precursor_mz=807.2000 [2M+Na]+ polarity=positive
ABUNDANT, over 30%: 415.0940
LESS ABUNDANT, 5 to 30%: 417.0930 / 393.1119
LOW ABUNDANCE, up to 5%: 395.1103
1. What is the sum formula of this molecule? C18H20N2O6S
2. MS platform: Bruker timsTOF Pro 2
3. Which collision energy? 20 eV
4. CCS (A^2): 282.8
